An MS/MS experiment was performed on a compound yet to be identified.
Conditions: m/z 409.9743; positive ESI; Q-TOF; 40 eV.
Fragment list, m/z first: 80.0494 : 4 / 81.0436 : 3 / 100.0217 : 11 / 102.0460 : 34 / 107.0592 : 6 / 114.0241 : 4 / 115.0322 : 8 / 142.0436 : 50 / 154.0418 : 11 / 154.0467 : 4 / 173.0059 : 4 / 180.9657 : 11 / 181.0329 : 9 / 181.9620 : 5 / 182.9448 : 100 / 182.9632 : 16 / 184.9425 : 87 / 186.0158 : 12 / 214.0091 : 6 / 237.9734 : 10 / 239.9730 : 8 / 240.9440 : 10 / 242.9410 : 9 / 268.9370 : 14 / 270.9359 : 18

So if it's [M+H]+, the molecule itself is 409.9743 - 1.0073 = 408.9670 Da.
Allowing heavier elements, C14H12BrN5OS2 fits at +0.9 ppm (RDBE 11).
Breaking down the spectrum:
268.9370 C9H6BrN2OS+, loss of C5H7N3S
240.9440 C8H6BrN2S+, loss of C6H7N3OS
186.0158 C6H8N3S2+, loss of C8H5BrN2O
142.0436 C5H8N3S+, loss of C9H5BrN2OS
Fragmentation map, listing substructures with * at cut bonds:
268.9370 *SCc1nnc(-c2ccccc2Br)o1
186.0158 *CSc1nnc(NC2CC2)s1
142.0436 *c1nnc(NC2CC2)s1
So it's Brc1ccccc1-c1nnc(CSc2nnc(NC3CC3)s2)o1, which fits C14H12BrN5OS2.
